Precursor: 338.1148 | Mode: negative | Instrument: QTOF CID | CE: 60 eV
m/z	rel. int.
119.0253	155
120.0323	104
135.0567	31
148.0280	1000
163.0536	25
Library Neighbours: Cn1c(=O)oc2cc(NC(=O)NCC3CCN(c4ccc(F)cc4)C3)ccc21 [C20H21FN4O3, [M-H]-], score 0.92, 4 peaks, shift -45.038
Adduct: [M-H]-
Candidate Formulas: C18H17N3O4 (+0.5 ppm), C13H20F3N3O2S (-2.2 ppm), C11H19F6N3S (+5.0 ppm), C18H17F4NO (-7.5 ppm), C13H23F2N3OS2 (-8.8 ppm); 64 CHNOPSFCl formulas within 10 ppm
Formula: C18H17N3O4
Precursor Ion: C18H16N3O4-
Smiles: CCc1ccccc1NC(=O)C(=O)Nc1ccc2c(c1)oc(=O)n2C
Name: N'-(2-ethylphenyl)-N-(3-methyl-2-oxo-2,3-dihydro-1,3-benzoxazol-6-yl)ethanediamide
